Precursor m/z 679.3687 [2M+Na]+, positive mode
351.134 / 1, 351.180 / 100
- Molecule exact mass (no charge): 328.1899
- Molecular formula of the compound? C18H24N4O2
- Instrument: Bruker timsTOF Pro 2
- Collision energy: stepped 20/40/60 eV
- Collision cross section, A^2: 242.7
